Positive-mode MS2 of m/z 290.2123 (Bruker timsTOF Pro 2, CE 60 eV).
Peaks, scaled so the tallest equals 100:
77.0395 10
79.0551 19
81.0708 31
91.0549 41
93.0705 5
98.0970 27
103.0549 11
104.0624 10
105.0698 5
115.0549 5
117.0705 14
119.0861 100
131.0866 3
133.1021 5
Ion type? [M+H]+
Neutral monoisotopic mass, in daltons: 289.2042
Formula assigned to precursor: C18H28NO2+
Main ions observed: 119.0861 C9H11+, 91.0549 C7H7+, 81.0708 C6H9+
Composition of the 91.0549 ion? C7H7+
Name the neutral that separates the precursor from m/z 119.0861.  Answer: C9H17NO2
Do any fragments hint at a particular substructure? 91.0549 = benzyl/tropylium, 77.0395 = phenyl
Deduce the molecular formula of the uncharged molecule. C18H27NO2
Unsaturation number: 6
What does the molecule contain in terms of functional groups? amide, methoxy, benzene ring
Give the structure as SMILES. COC1CCCCC1NC(=O)CCc1ccc(C)cc1C
Compound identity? 3-(2,4-dimethylphenyl)-N-[(1S,2S)-2-methoxycyclohexyl]propanamide
